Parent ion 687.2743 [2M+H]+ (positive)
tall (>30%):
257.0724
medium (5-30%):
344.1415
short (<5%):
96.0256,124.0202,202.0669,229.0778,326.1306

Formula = C18H18FN3O3
Fragments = 257.0724 C14H10FN2O2+
Smiles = c1cc(F)cnc1C(=O)Nc1ccc(C)c(C(=O)N2CCOCC2)c1
Instrument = Bruker timsTOF Pro 2
Collision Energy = 60 eV
Ccs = 252.0
